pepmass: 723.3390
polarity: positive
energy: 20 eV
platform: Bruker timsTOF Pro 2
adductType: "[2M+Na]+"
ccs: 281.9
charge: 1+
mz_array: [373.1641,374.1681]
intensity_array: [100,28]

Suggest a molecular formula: C20H22N4O2
